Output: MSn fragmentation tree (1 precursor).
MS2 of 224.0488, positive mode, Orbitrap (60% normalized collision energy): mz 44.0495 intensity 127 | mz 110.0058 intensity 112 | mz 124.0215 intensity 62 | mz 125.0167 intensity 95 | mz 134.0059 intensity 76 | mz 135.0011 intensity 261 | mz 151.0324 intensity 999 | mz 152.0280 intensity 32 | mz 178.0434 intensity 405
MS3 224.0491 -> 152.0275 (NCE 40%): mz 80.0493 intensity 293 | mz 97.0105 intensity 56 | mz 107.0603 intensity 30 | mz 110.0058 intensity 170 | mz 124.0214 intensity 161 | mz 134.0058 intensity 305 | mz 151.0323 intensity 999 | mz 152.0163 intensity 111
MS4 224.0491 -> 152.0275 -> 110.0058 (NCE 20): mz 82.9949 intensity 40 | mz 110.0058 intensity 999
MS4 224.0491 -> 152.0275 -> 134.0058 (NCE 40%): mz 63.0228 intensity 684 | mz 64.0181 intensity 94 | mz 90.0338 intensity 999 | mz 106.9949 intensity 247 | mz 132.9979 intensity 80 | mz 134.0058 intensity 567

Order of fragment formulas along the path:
C9H10N3O2S+ -(C3H4O2)-> C6H6N3S+ -(CH2N2)-> C5H4NS+
{"adduct": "[M+H]+", "formula": "C9H9N3O2S", "smiles": "c1nc(NC(C)C(=O)O)c2ccsc2n1"}
